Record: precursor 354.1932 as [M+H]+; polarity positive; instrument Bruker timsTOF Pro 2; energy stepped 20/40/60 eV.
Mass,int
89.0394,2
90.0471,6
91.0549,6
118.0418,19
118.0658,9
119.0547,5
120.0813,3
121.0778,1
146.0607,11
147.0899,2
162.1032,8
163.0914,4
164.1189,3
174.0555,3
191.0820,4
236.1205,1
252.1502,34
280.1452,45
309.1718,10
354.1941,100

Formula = C19H23N5O2
Smiles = O=C(N)CNC(=O)c1ccc(CNc2nc(C)nc3c2CCCC3)cc1
